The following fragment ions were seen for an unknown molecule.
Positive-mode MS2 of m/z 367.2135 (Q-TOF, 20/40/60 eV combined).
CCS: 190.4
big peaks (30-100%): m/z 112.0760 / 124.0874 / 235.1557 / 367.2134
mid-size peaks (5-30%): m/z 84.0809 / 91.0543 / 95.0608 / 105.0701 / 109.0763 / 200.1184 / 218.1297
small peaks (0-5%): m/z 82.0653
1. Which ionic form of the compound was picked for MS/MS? [M+H]+
2. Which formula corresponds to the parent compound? C21H26N4O2
3. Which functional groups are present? amide; benzene ring; piperidine; pyrazole
4. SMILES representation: O=C(CCc1ccccc1)N1CCC(C(=O)N2CCc3[nH]ncc3C2)CC1
5. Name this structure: 3-phenyl-1-(4-{1H,4H,5H,6H,7H-pyrazolo[4,3-c]pyridine-5-carbonyl}piperidin-1-yl)propan-1-one
